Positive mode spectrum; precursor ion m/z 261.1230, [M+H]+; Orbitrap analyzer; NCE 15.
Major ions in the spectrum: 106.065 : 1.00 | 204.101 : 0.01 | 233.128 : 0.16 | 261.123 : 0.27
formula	C14H16N2O3
smiles	O=C1CN(CC2CCC(=O)O2)Cc2ccccc2N1
name	4-[(5-oxooxolan-2-yl)methyl]-2,3,4,5-tetrahydro-1H-1,4-benzodiazepin-2-one
